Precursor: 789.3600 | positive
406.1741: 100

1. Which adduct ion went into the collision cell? [2M+Na]+
2. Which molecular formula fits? C21H25N3O4
3. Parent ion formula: C42H50N6NaO8+
4. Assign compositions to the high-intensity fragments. 406.1741 C21H25N3NaO4+
5. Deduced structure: C1CCN(C(=O)c2c(O)nc3ccccc3c2C)CC1C(=O)N1CCOCC1
6. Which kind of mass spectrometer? Bruker timsTOF Pro 2
7. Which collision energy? stepped 20/40/60 eV
8. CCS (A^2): 279.7
